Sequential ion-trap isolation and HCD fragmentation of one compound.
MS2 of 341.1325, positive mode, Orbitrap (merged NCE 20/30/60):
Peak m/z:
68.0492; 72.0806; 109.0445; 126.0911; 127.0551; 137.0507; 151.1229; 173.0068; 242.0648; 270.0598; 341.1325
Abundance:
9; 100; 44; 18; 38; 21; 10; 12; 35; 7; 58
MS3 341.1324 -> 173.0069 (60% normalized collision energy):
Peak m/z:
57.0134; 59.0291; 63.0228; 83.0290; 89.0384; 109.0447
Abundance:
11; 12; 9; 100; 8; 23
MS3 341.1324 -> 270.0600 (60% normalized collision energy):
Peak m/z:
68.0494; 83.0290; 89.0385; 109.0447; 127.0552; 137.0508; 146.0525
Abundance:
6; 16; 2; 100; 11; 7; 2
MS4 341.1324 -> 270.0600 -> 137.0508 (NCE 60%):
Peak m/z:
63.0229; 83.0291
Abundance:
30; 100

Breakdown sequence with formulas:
C16H22FN2O3S+ -(C9H16N2O)-> C7H6FO2S+
C16H22FN2O3S+ -(C4H9N)-> C12H13FNO3S+
adduct: [M+H]+
formula: C16H21FN2O3S
smiles: Cc1cc(F)cc(S(=O)(=O)N2CCC(C(=O)N3CCCC3)C2)c1
